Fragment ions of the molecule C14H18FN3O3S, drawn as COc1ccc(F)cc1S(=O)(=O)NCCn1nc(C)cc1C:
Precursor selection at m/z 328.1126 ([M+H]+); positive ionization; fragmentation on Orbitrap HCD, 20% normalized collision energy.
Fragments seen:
97.076,"6" "C5H9N2+"; 202.065,"3" "C7H12N3O2S+"; 207.012,"2"; 232.044,"10" "C9H11FNO3S+"; 328.113,"100" "C14H19FN3O3S+"
